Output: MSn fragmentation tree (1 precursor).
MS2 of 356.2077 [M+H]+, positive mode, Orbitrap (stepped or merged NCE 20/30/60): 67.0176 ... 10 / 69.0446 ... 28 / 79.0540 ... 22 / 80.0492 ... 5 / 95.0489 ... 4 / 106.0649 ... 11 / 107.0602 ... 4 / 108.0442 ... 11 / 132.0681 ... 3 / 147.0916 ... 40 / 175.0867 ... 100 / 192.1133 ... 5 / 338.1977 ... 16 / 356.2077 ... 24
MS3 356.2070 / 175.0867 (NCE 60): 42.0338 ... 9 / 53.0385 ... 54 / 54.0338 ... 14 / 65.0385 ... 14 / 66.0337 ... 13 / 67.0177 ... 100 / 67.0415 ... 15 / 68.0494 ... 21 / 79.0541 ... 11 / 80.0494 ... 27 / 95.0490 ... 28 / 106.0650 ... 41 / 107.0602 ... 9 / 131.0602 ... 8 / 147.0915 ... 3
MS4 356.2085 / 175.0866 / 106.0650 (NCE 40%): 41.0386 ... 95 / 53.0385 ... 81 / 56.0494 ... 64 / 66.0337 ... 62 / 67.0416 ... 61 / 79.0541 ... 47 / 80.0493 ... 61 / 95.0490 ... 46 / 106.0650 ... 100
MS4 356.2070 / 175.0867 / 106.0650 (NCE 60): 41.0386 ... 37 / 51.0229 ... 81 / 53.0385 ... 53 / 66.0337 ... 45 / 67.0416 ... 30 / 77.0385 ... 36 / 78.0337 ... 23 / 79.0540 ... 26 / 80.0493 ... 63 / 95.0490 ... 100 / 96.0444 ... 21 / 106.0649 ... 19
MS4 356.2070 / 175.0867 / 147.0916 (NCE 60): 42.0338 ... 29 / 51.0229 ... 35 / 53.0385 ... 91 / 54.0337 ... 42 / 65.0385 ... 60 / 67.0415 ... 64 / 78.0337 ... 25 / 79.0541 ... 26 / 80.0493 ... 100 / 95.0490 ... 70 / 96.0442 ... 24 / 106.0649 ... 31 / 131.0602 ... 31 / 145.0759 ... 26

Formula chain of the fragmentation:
C19H26N5O2+, minus C9H15N3O gives C10H11N2O+, minus C3H3NO gives C7H8N+
C19H26N5O2+, minus C9H15N3O gives C10H11N2O+, minus C3H3NO gives C7H8N+
C19H26N5O2+, minus C9H15N3O gives C10H11N2O+, minus CO gives C9H11N2+
formula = C19H25N5O2
smiles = Cc1nc(C2CC2)nc(C)c1C(=O)NC1CC(Cn2cccn2)CC1O
